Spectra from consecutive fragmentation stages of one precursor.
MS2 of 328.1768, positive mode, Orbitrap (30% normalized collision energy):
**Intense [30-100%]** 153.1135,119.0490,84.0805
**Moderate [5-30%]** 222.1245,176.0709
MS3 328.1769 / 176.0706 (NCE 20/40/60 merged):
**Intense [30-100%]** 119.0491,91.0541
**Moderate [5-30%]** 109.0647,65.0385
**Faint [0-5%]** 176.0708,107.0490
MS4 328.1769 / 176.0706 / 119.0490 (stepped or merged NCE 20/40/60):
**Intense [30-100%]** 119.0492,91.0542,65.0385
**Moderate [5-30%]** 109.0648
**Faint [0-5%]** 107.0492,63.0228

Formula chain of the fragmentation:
C17H22N5O2+, minus C7H12N4 gives C10H10NO2+, minus C2H3NO gives C8H7O+
Precursor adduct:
[M+H]+
Proposed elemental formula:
C17H21N5O2
Report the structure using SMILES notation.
Cc1ccccc1C(=O)NCC(=O)N1CCCC(n2cncn2)C1
